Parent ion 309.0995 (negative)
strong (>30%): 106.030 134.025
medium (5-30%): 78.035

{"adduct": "[M-H]-", "formula": "C16H14N4O3", "precursor_ion": "C16H13N4O3-", "fragments": "134.025 C7H4NO2-; 106.030 C6H4NO-; 78.035 C5H4N-", "smiles": "Cc1nnc(COc2ccc(NC(=O)c3ccncc3)cc2)o1", "instrument": "Bruker timsTOF Pro 2", "collision_energy": "60 eV", "ccs": "187.3"}
